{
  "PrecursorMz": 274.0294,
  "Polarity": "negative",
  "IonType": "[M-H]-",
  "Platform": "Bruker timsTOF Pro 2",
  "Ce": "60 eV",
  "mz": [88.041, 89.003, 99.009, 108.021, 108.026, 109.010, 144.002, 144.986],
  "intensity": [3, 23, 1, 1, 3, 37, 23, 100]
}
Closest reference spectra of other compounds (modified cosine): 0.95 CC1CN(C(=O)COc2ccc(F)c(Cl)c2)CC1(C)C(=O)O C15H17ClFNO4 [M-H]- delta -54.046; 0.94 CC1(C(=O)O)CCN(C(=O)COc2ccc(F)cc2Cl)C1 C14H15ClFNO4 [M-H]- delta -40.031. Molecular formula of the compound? C11H11ClFNO4. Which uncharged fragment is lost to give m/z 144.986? C5H7NO3. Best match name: 3-[2-(3-chloro-4-fluorophenoxy)acetamido]propanoic acid. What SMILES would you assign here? O=C(O)CCNC(=O)COc1ccc(F)c(Cl)c1.
